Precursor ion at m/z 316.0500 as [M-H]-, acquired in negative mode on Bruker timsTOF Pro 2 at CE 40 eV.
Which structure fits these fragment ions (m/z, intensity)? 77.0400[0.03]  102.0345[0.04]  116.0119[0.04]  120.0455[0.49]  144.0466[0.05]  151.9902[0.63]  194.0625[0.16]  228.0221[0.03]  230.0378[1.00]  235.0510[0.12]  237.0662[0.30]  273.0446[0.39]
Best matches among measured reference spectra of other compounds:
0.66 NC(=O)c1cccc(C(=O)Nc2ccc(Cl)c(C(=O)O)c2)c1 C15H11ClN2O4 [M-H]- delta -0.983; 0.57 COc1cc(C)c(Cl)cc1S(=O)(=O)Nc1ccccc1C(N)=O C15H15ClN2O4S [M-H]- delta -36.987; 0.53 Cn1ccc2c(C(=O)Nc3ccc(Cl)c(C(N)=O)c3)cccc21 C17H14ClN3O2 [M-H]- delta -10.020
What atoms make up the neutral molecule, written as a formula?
C15H12ClN3O3
Translate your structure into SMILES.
c1(NC(=O)c2cccc(C(N)=O)c2)ccc(Cl)c(C(N)=O)c1
Identified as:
N1-(3-carbamoyl-4-chlorophenyl)benzene-1,3-dicarboxamide
